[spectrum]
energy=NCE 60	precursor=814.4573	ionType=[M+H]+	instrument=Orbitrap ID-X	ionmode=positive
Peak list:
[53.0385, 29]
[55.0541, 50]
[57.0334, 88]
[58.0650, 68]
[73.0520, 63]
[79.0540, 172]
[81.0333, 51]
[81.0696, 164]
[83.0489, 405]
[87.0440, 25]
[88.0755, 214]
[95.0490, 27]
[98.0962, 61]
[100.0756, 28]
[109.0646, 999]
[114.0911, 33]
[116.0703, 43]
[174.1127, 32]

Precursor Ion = C41H68NO15+
Formula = C41H67NO15
Rdbe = 9
Np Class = Polyketides / Macrolides / Erythromycins
Groups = ester; lactone; aldehyde; alcohol; methoxy; tertiary amine
Smiles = CCC(=O)OC1CC(=O)OC(C)CC=CC=CC(O)C(C)CC(CC=O)C(OC2OC(C)C(OC3CC(C)(O)C(OC(=O)CC)C(C)O3)C(N(C)C)C2O)C1OC
Name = Midecamycin
Reported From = Streptomyces mycarofaciens, Streptomyces fradiae
